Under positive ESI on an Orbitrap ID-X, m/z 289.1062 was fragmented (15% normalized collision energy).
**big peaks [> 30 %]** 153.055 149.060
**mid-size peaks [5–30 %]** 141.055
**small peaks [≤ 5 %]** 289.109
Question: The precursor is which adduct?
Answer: [M+H]+
Question: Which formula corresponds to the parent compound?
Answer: C16H16O5
Question: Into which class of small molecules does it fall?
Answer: Linear 1,3-diarylpropanoids
Question: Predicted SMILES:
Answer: c1(CCC(=O)c2ccc(O)cc2)c(O)cc(O)cc1OC
Question: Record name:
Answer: Loureirin D
Question: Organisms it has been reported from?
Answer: Dracaena cochinchinensis
